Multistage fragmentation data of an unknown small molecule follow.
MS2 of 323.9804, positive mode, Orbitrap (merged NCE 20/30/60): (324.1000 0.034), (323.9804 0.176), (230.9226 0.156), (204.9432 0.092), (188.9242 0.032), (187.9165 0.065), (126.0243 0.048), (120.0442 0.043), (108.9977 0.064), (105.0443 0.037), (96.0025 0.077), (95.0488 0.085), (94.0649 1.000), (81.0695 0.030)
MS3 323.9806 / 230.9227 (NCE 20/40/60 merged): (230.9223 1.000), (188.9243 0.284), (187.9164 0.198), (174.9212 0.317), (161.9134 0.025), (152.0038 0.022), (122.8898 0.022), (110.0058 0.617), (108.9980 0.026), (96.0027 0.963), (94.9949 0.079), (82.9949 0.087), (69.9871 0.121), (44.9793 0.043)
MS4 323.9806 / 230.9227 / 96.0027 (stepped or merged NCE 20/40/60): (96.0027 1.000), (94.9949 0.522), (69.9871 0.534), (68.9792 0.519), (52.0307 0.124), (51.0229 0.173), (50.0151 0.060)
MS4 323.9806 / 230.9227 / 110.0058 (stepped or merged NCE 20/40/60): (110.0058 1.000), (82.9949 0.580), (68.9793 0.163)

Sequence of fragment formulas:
C12H11BrN3OS+, minus C6H7N gives C6H4BrN2OS+, minus CBrNO gives C5H4NS+
The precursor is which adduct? [M+H]+. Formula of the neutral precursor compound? C12H10BrN3OS. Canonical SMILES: O=C(NN=Cc1ccc(Br)s1)Nc1ccccc1.
